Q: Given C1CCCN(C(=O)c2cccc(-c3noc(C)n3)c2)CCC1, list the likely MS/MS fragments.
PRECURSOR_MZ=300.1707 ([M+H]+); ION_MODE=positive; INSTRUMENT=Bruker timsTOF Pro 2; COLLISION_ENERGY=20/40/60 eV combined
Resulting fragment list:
m/z = 90.035 | RelativeIntensity = 9 | annotation = C6H4N+;
m/z = 117.045 | RelativeIntensity = 16 | annotation = C7H5N2+;
m/z = 119.061 | RelativeIntensity = 4 | annotation = C7H7N2+;
m/z = 145.040 | RelativeIntensity = 13 | annotation = C8H5N2O+;
m/z = 159.056 | RelativeIntensity = 7 | annotation = C9H7N2O+;
m/z = 187.051 | RelativeIntensity = 51 | annotation = C10H7N2O2+;
m/z = 258.161 | RelativeIntensity = 15 | annotation = C15H20N3O+;
m/z = 300.172 | RelativeIntensity = 100 | annotation = C17H22N3O2+
